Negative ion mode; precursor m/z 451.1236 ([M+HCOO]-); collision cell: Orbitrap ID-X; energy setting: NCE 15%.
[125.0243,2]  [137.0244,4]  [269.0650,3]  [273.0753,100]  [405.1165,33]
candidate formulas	C12H25F2N4O5PS (+0.6 ppm), C15H31ClO6S2 (+0.8 ppm), C14H31O7PS2 (+1.3 ppm), C20H22O9 (-2.4 ppm), C23H25Cl2FO (-3.1 ppm); 91 CHNOPSFCl formulas within 5 ppm
formula	C20H22O9
fragments	405.1165 C20H21O9-; 273.0753 C15H13O5-; 269.0650 C12H13O7-
neutral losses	CH2O2 (formic acid from the adduct) to 405.1165
smiles	OC1C(CO)OC(Oc2cc(O)c3c(c2)OC(c2ccc(O)cc2)C(O)C3)C1O
